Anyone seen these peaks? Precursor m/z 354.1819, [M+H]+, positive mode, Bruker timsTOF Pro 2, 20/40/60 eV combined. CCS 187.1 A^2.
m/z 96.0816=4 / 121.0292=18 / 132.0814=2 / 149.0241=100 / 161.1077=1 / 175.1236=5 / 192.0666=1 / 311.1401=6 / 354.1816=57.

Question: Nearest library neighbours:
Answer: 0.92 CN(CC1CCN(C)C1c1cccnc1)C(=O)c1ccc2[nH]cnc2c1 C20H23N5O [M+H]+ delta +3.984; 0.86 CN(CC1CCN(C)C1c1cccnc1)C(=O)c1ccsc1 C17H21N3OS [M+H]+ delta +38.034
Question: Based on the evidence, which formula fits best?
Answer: C20H23N3O3
Question: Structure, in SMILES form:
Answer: CN(CC1CCN(C)C1c1cccnc1)C(=O)c1ccc2c(c1)OCO2
